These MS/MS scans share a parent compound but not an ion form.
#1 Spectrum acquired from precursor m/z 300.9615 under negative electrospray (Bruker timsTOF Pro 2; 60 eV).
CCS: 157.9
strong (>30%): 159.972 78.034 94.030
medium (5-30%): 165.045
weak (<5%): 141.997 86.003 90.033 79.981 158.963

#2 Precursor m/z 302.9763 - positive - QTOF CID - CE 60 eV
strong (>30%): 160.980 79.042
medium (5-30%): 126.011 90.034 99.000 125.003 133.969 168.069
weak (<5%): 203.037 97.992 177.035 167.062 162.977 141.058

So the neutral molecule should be 301.9688 from 300.9615 as [M-H]-, 301.9690 from 302.9763 as [M+H]+.
Q: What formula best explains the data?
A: C11H8Cl2N2O2S
Q: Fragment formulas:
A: from the [M+H]+ precursor, 126.011 C6H5ClN+; 90.034 C6H4N+; 79.042 C5H5N+
Q: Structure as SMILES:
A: O=S(=O)(Nc1cccc(Cl)c1Cl)c1cccnc1
